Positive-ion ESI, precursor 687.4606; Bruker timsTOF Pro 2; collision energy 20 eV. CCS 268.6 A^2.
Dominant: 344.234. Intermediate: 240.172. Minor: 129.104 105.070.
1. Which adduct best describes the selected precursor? [2M+H]+
2. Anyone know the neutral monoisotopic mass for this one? 343.2260
3. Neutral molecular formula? C20H29N3O2
4. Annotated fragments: 344.234 C20H30N3O2+, 240.172 C12H22N3O2+
5. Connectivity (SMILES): CC(c1ccccc1)N(CC1CCC1)C(=O)NC1CCC(=O)N(C)C1
